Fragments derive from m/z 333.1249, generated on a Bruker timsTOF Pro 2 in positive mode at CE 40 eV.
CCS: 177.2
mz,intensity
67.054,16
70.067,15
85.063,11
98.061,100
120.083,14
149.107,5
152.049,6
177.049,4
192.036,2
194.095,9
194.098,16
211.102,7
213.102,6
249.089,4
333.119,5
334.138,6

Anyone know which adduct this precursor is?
[M+Na]+
Determine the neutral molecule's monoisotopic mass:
310.1351
Q: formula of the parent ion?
C15H22N2NaO3S+
List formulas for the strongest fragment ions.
194.095 C12H13NNa+, 177.049 C9H9N2S+, 98.061 C5H8NO+, 70.067 C4H8N+
Formula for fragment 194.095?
C12H13NNa+
Q: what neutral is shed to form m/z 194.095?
C3H9NO3S
What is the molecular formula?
C15H22N2O3S
Unsaturation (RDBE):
6
Which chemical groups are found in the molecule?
amide; sulfonamide; benzene ring
Candidate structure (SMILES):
CC(C)NS(=O)(=O)Cc1ccccc1CNC(=O)C1CC1
